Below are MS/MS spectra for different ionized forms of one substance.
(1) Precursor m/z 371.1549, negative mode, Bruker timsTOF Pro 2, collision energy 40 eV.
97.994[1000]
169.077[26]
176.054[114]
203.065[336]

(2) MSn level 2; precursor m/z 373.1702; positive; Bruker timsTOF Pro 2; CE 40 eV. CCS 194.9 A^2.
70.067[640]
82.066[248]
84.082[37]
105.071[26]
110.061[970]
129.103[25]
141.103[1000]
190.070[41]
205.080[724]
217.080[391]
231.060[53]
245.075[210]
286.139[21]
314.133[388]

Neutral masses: 372.1622 from 371.1549 as [M-H]-, 372.1629 from 373.1702 as [M+H]+.
FORMULA: C19H24N4O2S
FRAGMENTS: from the [M+H]+ precursor, 217.080 C12H13N2S+, 205.080 C11H13N2S+, 141.103 C7H13N2O+, 110.061 C6H8NO+, 70.067 C4H8N+
NAME: N-methyl-1-[({5-[(3-methylphenyl)methyl]-1,3-thiazol-2-yl}carbamoyl)methyl]pyrrolidine-2-carboxamide
SMILES: CNC(=O)C1CCCN1CC(=O)Nc1ncc(Cc2cccc(C)c2)s1
